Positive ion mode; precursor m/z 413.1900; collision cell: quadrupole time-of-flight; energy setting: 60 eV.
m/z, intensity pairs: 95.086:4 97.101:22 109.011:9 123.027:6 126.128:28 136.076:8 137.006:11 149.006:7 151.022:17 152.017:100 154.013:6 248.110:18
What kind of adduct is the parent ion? [M+H]+. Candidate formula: C23H28N2O3S. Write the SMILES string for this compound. O=C(Nc1cccc(OC)c1)c1ccccc1SCC(=O)NCC1CCCCC1. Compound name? 2-({[(cyclohexylmethyl)carbamoyl]methyl}sulfanyl)-N-(3-methoxyphenyl)benzamide.
